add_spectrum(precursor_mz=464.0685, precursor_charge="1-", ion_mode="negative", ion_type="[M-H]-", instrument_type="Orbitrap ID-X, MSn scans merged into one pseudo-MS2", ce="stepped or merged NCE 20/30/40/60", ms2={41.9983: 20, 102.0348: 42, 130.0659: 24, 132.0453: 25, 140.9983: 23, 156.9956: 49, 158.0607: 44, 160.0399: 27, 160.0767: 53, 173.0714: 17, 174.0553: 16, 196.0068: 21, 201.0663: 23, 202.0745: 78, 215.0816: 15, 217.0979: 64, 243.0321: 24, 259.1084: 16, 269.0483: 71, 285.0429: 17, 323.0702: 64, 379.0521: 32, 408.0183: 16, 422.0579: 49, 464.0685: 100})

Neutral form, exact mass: 465.0761. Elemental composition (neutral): C20H20ClN3O6S. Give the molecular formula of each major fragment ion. 422.0579 C18H17ClN3O5S-; 217.0979 C12H13N2O2-; 160.0767 C10H10NO-. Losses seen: C2H2O (ketene) to 422.0579. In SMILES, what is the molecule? c1(-c2c(C)noc2NC(C)=O)ccc(OC)c(S(=O)(=O)Nc2cc(Cl)ccc2OC)c1. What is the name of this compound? N-(4-{3-[(5-CHLORO-2-METHOXYPHENYL)SULFAMOYL]-4-METHOXYPHENYL}-3-METHYL-1,2-OXAZOL-5-YL)ACETAMIDE.
